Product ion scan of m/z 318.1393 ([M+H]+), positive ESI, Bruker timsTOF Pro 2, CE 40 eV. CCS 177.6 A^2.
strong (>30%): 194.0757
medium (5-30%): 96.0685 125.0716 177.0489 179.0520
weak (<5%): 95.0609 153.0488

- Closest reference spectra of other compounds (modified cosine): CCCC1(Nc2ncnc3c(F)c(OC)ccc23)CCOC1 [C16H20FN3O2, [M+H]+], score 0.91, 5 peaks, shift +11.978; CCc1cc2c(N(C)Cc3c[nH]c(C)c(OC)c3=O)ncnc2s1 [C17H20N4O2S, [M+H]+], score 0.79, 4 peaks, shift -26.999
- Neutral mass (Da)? 317.1310
- Which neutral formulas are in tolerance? C20H16FN3 (-2.5 ppm), C15H19N5OS (+3.1 ppm), C11H25ClFN3O2S (-6.2 ppm), C14H23NO5S (+7.3 ppm), C9H24N3O7P (-10.0 ppm); 39 CHNOPSFCl formulas within 10 ppm
- Best-fit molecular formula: C15H19N5OS
- Assign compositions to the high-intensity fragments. 194.0757 C9H12N3S+; 177.0489 C9H9N2S+; 125.0716 C6H9N2O+
- Substructure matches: alcohol; thiophene; pyrazole; pyrimidine
- Enter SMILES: CCc1cc2c(NC(CO)c3ccnn3C)nc(C)nc2s1
